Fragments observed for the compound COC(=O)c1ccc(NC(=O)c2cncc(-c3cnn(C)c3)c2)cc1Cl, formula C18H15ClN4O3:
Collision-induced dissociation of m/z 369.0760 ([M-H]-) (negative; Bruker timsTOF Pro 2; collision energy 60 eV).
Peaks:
s (30-100%): 142.040 [C8H4N3-] 150.983 158.069 158.074. m (5-30%): 89.025 115.030 116.016 [C7H2NO-] 116.037 117.038 124.002 125.988 131.060 143.048 143.050 151.991 [C7H3ClNO-] 171.041 174.018 [C9H4NO3-] 258.057 275.093 [C16H11N4O-]. w (0-5%): 185.000.
